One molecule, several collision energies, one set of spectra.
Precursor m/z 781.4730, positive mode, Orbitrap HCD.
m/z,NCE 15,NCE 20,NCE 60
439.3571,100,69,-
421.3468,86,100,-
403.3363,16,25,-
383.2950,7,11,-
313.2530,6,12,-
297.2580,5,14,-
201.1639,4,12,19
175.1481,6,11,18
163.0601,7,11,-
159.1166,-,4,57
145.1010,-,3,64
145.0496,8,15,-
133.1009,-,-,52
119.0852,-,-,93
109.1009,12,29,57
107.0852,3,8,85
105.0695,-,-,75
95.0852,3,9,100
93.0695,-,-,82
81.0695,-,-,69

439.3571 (C30H47O2+) is most intense at low collision energy but is overtaken by 95.0852 (C7H11+) at high collision energy.
1. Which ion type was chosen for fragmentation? [M+H-H2O]+
2. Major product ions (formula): 439.3571 C30H47O2+, 421.3468 C30H45O+, 403.3363 C30H43+, 383.2950 C26H39O2+, 313.2530 C22H33O+, 297.2580 C22H33+, 201.1639 C15H21+, 175.1481 C13H19+
3. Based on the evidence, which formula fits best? C42H70O14
4. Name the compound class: Steroids and steroid derivatives / Steroidal glycosides
5. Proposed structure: CC(=CCCC(CO)C1CCC2(C)C3CCC4C(C)(C)C(OC5OC(CO)C(O)C(O)C5O)CC(O)C45CC35CCC12C)COC1OC(CO)C(O)C(O)C1O
